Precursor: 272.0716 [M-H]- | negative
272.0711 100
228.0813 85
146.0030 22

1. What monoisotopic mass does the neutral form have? 273.0783
2. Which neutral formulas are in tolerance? C10H13ClFN5O (-1.4 ppm), C10H15N3O4S (+2.0 ppm), C15H12FNO3 (-4.6 ppm); 36 CHNOPSFCl formulas within 10 ppm
3. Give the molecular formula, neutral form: C10H15N3O4S
4. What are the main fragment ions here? 228.0813 C9H14N3O2S-, 146.0030 C3H4N3O2S-
5. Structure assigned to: 3-ethyl-1-(1H-imidazole-4-sulfonyl)pyrrolidine-3-carboxylic acid
6. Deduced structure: O=S(=O)(c1cnc[nH]1)N1CCC(CC)(C(=O)O)C1
7. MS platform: Bruker timsTOF Pro 2
8. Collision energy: 20 eV
9. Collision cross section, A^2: 153.3
